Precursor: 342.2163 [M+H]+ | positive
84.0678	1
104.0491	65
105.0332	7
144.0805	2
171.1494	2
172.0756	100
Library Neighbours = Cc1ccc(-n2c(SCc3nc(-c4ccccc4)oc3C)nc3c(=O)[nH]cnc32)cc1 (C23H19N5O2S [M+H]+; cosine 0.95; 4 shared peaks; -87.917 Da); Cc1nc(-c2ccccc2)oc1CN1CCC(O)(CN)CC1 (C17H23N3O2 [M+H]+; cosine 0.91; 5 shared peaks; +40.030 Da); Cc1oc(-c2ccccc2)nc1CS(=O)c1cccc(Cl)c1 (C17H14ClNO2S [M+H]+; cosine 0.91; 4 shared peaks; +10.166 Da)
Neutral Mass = 341.2103
Formula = C20H27N3O2
Fragments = 172.0756 C11H10NO+
Smiles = Cc1nc(-c2ccccc2)oc1CN1CCN(CC2CCCO2)CC1
Instrument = Orbitrap ID-X
Collision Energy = 60% (normalized)
